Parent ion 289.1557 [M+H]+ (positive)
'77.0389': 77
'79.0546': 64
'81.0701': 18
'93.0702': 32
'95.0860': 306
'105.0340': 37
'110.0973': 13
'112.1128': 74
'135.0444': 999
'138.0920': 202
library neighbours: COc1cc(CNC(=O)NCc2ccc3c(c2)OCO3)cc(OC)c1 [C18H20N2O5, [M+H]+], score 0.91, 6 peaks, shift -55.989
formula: C16H20N2O3
fragments: 138.0920 C8H12NO+; 135.0444 C8H7O2+; 95.0860 C7H11+
diagnostic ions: 77.0389 = phenyl
smiles: O=C(NCc1cccc2c1OCO2)N1CC2CCCC2C1
instrument: Bruker timsTOF Pro 2
collision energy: 40 eV
ccs: 168.7
